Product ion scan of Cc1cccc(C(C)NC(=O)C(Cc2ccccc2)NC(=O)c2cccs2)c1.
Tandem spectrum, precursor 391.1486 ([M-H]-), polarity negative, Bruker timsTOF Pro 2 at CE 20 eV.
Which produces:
# DOMINANT
264.1398 [C18H18NO-] / 307.1459 [C19H19N2O2-] / 391.1488 [C23H23N2O2S-]
# INTERMEDIATE
126.0019 [C5H4NOS-] / 216.0913 [C12H12N2O2-]
# MINOR
188.0593 [C10H8N2O2-] / 300.0937 [C16H16N2O2S-]
Collision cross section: 198.8
